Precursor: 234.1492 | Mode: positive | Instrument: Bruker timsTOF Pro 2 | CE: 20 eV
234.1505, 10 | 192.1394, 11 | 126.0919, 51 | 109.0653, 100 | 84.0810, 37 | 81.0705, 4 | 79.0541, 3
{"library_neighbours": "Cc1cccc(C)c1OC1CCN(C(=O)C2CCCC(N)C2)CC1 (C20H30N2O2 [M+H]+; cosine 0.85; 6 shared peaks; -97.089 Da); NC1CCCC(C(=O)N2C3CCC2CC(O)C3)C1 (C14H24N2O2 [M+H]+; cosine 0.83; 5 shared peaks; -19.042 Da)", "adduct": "[M+H-CH3OH]+", "candidate_formulas": "C8H23N7OS (-1.3 ppm), C15H23NO3 (+1.3 ppm), C13H25F2NS (+2.1 ppm), C12H24FNO4 (-3.0 ppm), C8H20FN7O2 (+7.1 ppm); 8 CHNOPSFCl formulas within 10 ppm", "formula": "C15H23NO3", "fragments": "192.1394 C12H18NO+; 126.0919 C7H12NO+; 109.0653 C7H9O+; 84.0810 C5H10N+; 81.0705 C6H9+", "rdbe": "5", "smiles": "COC(=O)CC1(NC(=O)CC2C=CCC2)CCCC1"}
